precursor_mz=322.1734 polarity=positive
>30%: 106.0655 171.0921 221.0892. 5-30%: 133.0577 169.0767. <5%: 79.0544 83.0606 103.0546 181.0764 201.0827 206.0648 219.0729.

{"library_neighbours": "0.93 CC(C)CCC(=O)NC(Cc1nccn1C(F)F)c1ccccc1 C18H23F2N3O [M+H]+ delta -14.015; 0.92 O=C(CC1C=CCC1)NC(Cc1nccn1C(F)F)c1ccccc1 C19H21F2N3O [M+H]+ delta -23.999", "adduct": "[M+H]+", "neutral_mass": "321.1653", "candidate_formulas": "C14H22F3N3O2 (-0.9 ppm), C17H21F2N3O (+2.7 ppm), C20H20FN3 (+6.2 ppm), C12H21F6N3 (+6.7 ppm), C16H23N3O4 (-8.5 ppm); 25 CHNOPSFCl formulas within 10 ppm", "formula": "C17H21F2N3O", "fragments": "221.0892 C12H11F2N2+, 171.0921 C11H11N2+, 133.0577 C5H7F2N2+, 106.0655 C7H8N+, 79.0544 C6H7+", "smiles": "CCCCC(=O)NC(Cc1nccn1C(F)F)c1ccccc1", "instrument": "Bruker timsTOF Pro 2", "collision_energy": "40 eV", "ccs": "177.6"}
